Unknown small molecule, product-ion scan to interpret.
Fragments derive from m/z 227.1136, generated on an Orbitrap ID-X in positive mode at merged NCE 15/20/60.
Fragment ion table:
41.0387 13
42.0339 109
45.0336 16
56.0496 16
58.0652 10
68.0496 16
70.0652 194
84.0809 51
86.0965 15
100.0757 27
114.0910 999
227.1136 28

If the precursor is [M+H]+, then M = 227.1136 - 1.0073 = 226.1063 Da.
Searched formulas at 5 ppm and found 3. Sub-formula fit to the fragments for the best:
C7H16F2N4S -0.2 ppm, 29%
C9H14N4O3 -1.2 ppm, 100%
C8H18O7 +4.7 ppm, 1%
For C9H14N4O3, m/z 114.0910 corresponds to C6H12NO+; C7H16F2N4S offers no such fragment.
Of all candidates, C9H14N4O3 explains the product ions best (-1.2 ppm, RDBE 5).
MS2 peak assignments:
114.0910 C6H12NO+, loss of C3H3N3O2
84.0809 C5H10N+, loss of C4H5N3O3
70.0652 C4H8N+, loss of C5H7N3O3
42.0339 C2H4N+, loss of C7H11N3O3
Fragments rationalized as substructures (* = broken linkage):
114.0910 *CCN1CCOCC1
Annotated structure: Nimorazole (C9H14N4O3), O=[N+]([O-])c1cncn1CCN1CCOCC1
Name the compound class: Imidazoles
